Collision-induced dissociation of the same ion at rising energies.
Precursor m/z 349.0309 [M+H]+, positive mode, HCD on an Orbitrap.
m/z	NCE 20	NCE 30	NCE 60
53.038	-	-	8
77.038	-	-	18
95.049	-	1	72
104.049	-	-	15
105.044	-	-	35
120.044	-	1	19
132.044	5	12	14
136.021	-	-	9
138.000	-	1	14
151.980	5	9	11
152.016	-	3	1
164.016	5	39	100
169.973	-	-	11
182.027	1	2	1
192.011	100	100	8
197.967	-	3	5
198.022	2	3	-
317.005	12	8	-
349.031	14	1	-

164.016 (C8H6NOS+) becomes the base peak at high energy, while 192.011 (C9H6NO2S+) holds that role at low energy.
Fragments: 317.005 C14H9N2O3S2+; 192.011 C9H6NO2S+; 169.973 C6H4NOS2+; 164.016 C8H6NOS+; 151.980 C6H2NO2S+; 138.000 C6H4NOS+; 120.044 C7H6NO+; 77.038 C6H5+
Formula: C15H12N2O4S2
Smiles: COC(=O)c1sccc1NC(=O)CSc1nc2ccccc2o1
